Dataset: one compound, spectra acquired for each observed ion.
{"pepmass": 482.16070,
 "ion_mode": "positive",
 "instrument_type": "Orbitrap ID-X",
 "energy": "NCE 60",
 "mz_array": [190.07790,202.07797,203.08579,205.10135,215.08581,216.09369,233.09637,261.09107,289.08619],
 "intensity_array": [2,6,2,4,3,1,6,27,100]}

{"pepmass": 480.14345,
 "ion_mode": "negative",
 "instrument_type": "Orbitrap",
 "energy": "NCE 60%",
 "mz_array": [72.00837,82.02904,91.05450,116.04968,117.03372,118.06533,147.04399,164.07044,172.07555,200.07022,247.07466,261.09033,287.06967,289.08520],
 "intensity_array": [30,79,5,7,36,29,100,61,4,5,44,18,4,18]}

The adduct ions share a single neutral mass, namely 481.1534 from 482.16070 as [M+H]+, 481.1507 from 480.14345 as [M-H]-.
- Proposed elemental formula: C29H23NO6
- Which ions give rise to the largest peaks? from the [M-H]- precursor, 247.07466 C17H11O2-; 164.07044 C9H10NO2-; 147.04399 C9H7O2-; 82.02904 C4H4NO-; 72.00837 C2H2NO2-
- Any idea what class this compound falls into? Organic acids and derivatives / Carboxylic acids and derivatives
- Known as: EiM07-29223
- Identify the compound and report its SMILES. Cc1c(CC(=O)NC(Cc2ccccc2)C(=O)O)c(=O)oc2cc3occ(-c4ccccc4)c3cc12
